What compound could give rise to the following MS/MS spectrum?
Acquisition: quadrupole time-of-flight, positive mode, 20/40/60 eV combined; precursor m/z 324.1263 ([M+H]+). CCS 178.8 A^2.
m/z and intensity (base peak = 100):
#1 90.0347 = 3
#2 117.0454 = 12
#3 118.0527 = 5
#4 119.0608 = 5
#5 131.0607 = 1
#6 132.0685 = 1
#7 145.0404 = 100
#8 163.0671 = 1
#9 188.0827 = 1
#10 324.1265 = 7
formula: C17H14FN5O
smiles: N#Cc1c(F)cccc1NCCNC(=O)c1c[nH]c2ncccc12
name: N-{2-[(2-cyano-3-fluorophenyl)amino]ethyl}-1H-pyrrolo[2,3-b]pyridine-3-carboxamide
